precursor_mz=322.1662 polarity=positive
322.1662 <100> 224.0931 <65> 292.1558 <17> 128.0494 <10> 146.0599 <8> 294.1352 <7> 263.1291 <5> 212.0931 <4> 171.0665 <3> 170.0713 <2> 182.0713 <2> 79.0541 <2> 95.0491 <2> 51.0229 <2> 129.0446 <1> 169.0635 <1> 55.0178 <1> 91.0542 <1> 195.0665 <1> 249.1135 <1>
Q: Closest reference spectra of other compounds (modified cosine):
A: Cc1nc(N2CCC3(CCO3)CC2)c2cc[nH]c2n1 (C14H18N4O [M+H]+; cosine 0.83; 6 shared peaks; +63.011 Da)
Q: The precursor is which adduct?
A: [M+H]+
Q: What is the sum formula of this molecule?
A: C18H19N5O
Q: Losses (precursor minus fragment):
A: C2H4 (ethylene) to 294.1352; CH2O (formaldehyde) to 292.1558
Q: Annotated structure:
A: c1ccc(-c2cc(N3CCC4(CCO4)CC3)n3ncnc3n2)cc1
Q: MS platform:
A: Orbitrap ID-X, MSn scans merged into one pseudo-MS2
Q: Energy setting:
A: merged NCE 20/40/60
